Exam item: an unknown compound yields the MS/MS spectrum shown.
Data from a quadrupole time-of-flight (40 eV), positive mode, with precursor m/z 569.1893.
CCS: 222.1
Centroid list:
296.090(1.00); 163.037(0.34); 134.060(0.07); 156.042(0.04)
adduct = [2M+Na]+
formula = C15H15NO4
smiles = CCc1ccc(C(=O)N(C)c2ccccc2C(=O)O)o1
name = 2-(N-methyl-5-ethylfuran-2-amido)benzoic acid
